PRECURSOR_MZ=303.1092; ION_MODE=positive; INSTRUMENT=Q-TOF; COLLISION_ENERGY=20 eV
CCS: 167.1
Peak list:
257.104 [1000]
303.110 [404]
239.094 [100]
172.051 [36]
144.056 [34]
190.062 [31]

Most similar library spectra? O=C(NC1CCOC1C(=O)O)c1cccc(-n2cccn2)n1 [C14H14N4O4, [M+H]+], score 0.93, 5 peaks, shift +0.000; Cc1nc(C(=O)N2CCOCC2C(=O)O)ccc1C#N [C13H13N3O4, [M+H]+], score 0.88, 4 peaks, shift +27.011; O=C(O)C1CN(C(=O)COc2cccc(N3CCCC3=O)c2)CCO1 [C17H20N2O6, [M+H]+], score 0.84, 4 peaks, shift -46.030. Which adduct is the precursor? [M+H]+. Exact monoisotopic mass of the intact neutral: 302.1015. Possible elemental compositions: C14H14N4O4 (+1.4 ppm), C11H15FN4O5 (-2.4 ppm), C12H19FN4S2 (-5.3 ppm); 46 CHNOPSFCl formulas within 10 ppm. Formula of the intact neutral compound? C14H14N4O4. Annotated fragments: 257.104 C13H13N4O2+, 239.094 C13H11N4O+, 172.051 C9H6N3O+, 144.056 C8H6N3+. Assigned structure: O=C(NC1CCOC1C(=O)O)c1cc(-n2cccn2)ccn1.
